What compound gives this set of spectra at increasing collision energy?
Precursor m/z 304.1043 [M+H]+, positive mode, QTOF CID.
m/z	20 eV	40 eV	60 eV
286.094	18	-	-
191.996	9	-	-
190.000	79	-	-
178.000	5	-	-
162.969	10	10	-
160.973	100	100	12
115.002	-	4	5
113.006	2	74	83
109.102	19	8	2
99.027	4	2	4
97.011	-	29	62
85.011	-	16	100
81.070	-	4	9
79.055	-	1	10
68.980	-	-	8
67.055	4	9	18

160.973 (C5H5O2S2+) dominates at low energy and 85.011 (C4H5S+) at high energy.
1. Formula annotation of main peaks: 286.094 C13H20NO2S2+; 190.000 C6H8NO2S2+; 160.973 C5H5O2S2+; 109.102 C8H13+; 97.011 C5H5S+; 85.011 C4H5S+; 67.055 C5H7+
2. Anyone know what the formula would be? C13H21NO3S2
3. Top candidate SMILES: Cc1ccc(S(=O)(=O)NCC2(CO)CCCCC2)s1
4. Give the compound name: N-{[1-(hydroxymethyl)cyclohexyl]methyl}-5-methylthiophene-2-sulfonamide
